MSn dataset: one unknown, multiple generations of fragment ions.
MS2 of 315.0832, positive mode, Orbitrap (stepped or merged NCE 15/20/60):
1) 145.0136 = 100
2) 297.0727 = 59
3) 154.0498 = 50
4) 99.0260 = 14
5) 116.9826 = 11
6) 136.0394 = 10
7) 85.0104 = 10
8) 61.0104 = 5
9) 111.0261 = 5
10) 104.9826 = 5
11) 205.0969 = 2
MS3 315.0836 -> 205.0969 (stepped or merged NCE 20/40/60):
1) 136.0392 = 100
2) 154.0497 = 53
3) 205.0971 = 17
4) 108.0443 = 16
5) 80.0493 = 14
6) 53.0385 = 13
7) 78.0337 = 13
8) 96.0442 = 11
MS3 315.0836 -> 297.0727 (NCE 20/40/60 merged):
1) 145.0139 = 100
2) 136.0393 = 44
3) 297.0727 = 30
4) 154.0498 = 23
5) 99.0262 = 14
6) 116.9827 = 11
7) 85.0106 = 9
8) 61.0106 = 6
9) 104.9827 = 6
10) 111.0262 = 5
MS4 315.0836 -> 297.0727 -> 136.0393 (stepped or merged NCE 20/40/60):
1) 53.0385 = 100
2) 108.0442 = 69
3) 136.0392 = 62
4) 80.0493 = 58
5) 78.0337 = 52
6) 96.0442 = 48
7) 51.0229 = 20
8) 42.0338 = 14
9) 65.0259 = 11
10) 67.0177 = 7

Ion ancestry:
C13H19N2O3S2+ -(C2H6OS2)-> C11H13N2O2+
C13H19N2O3S2+ -(H2O)-> C13H17N2O2S2+ -(C6H11NS2)-> C7H6NO2+
adduct	[M+H]+
formula	C13H18N2O3S2
smiles	Cn1cccc(C(=O)NCC2(O)CSCCSC2)c1=O
